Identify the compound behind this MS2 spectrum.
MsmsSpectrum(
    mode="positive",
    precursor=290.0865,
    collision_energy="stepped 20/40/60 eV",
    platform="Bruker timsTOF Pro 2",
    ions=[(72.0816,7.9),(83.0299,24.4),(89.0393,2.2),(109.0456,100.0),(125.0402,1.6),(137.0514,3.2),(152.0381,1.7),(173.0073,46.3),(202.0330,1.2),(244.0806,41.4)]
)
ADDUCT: [M+H]+
PRECURSOR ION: C12H17FNO4S+
NEUTRAL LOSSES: CH2O2 (formic acid (or H2O + CO)) to 244.0806
DIAGNOSTIC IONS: 109.0456 = fluorobenzyl
FORMULA: C12H16FNO4S
RDBE: 5
GROUPS: carboxylic acid; sulfonamide; benzene ring; aryl fluoride
SMILES: CCCN(CC(=O)O)S(=O)(=O)c1ccc(F)cc1C
